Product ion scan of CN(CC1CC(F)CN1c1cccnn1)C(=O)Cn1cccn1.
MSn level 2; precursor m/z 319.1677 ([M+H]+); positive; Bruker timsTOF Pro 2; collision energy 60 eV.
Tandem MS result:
intense [>30%] | 160.0876, 180.0939
moderate [5-30%] | 80.0504, 81.0456, 96.0812, 108.0566, 120.0562, 132.0589, 133.0766, 134.0723
faint [<5%] | 79.0301, 82.0660, 93.0455, 106.0656, 107.0609, 116.0499, 118.0529, 131.0621, 158.0722
